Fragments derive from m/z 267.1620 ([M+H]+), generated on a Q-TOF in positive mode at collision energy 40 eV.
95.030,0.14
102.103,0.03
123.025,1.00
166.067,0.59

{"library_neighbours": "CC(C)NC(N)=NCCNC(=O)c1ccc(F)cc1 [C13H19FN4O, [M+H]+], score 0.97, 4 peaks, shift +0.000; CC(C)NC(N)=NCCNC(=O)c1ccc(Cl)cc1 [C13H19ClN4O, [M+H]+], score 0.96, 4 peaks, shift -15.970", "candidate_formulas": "C13H19FN4O (+1.6 ppm), C13H27FS2 (+3.4 ppm), C11H24FN2O2P (-4.6 ppm), C12H23FO5 (+6.7 ppm), C8H22N6O2S (+8.4 ppm); 12 CHNOPSFCl formulas within 10 ppm", "formula": "C13H19FN4O", "precursor_ion": "C13H20FN4O+", "fragments": "166.067 C9H9FNO+, 123.025 C7H4FO+, 95.030 C6H4F+", "name": "N-(2-{[amino(propylamino)methylidene]amino}ethyl)-4-fluorobenzamide", "smiles": "CCCNC(N)=NCCNC(=O)c1ccc(F)cc1"}
